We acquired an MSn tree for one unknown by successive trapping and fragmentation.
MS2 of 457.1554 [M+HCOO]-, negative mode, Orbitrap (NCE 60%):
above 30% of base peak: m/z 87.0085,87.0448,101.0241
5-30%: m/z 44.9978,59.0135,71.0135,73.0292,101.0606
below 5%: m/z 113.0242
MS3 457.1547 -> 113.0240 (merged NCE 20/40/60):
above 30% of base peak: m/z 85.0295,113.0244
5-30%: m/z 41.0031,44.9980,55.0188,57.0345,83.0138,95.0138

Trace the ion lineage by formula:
C17H29O14- -(C12H24O11)-> C5H5O3-
Q: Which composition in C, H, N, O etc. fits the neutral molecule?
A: C16H28O12
Q: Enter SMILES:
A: CC(C)C(=O)OCC1OC(OC2OC(CO)C(O)C(O)C2O)C(O)C(O)C1O
